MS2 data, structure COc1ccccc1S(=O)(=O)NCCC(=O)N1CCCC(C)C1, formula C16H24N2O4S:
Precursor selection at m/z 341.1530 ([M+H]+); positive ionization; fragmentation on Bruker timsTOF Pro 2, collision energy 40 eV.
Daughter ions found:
171.0119:100[C7H7O3S+] 100.1124:73[C6H14N+] 154.1236:33[C9H16NO+] 77.0386:24[C6H5+] 119.0860:20 193.1013:20 79.0545:18[C6H7+] 126.0917:14[C7H12NO+] 98.0968:12[C6H12N+] 123.0447:12 125.0062:11[C6H5OS+] 200.0381:10[C8H10NO3S+] 191.0860:9 83.0858:9[C6H11+] 173.0089:7 124.1128:6[C8H14N+]
CCS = 178.6
